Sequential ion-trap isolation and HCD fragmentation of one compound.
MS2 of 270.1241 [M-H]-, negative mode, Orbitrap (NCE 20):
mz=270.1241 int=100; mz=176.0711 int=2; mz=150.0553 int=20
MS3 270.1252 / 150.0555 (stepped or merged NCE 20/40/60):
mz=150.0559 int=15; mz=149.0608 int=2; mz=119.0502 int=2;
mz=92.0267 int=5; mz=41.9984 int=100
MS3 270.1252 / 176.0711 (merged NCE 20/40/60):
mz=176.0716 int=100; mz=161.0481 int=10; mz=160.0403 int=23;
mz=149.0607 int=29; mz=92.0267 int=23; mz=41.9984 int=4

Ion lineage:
C15H16N3O2-, minus C7H8N2 gives C8H8NO2-
C15H16N3O2-, minus C5H6N2 gives C10H10NO2-
FORMULA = C15H17N3O2
SMILES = COc1cccc(C(=O)NC2CCc3nc[nH]c3C2)c1
